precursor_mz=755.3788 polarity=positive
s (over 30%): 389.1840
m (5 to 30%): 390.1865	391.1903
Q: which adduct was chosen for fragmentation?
[2M+Na]+
What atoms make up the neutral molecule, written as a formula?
C22H26N2O3
Instrument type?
Bruker timsTOF Pro 2
Which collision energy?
40 eV
Collision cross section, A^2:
274.8
